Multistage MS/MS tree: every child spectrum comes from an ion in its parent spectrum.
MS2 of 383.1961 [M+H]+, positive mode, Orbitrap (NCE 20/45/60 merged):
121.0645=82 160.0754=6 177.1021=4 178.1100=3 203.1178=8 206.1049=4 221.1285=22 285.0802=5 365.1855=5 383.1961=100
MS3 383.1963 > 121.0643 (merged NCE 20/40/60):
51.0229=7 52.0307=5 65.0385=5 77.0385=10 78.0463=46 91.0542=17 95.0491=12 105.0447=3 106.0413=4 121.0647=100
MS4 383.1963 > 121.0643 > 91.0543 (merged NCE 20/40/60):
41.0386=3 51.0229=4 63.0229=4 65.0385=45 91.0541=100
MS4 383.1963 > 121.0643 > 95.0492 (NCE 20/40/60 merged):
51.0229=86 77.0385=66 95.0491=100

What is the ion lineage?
C22H27N2O4+ -(C14H18N2O3)-> C8H9O+ -(CH2O)-> C7H7+
C22H27N2O4+ -(C14H18N2O3)-> C8H9O+ -(C2H2)-> C6H7O+
1. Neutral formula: C22H26N2O4
2. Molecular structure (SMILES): COc1ccc(CCC(=O)Nc2ccc(OC)c(N3CCCCC3=O)c2)cc1
